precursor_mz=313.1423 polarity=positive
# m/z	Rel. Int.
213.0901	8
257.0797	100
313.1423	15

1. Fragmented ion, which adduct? [M+H]+
2. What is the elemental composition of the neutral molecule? C14H21ClN4O2
3. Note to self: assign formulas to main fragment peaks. 257.0797 C10H14ClN4O2+; 213.0901 C9H14ClN4+
4. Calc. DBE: 6
5. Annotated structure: Cc1nc(Cl)cc(N2CCN(C(=O)OC(C)(C)C)CC2)n1
6. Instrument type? Orbitrap ID-X
7. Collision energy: NCE 20
